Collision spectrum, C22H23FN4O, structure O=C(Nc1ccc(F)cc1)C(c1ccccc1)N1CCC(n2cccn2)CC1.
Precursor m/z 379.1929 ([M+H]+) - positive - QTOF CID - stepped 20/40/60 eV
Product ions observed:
84.082 → 2
91.055 → 8
95.030 → 7
118.066 → 4
121.077 → 3
122.041 → 21
131.086 → 3
150.036 → 48
152.119 → 3
160.113 → 4
172.113 → 13
200.088 → 56
228.083 → 10
240.150 → 40
311.156 → 19
379.193 → 100
